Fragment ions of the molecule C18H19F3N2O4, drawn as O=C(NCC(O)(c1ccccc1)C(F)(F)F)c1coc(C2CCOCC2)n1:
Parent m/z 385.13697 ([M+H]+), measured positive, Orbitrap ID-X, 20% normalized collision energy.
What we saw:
(126.09128,3) (154.06830,29) (168.06163,3) (188.06839,8) (198.07594,100) (327.11356,5) (347.11981,13) (367.12592,43) (385.13687,43)
